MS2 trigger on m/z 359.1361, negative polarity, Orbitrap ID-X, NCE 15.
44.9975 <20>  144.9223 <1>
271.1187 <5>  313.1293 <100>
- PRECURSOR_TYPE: [M+HCOO]-
- Possible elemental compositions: C16H18N4O3 (0.0 ppm), C13H19FN4O4 (-3.6 ppm), C11H27ClN4S2 (+4.2 ppm), C13H24F2O4S (+5.0 ppm); 21 CHNOPSFCl formulas within 5 ppm
- Predicted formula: C16H18N4O3
- Precursor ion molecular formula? C17H19N4O5-
- Which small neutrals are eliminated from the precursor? CH2O2 (formic acid from the adduct) to 313.1293
- Any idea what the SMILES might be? CC(=O)Nc1ccc(Oc2ccc(NC(C)=O)c(N)c2)cc1N
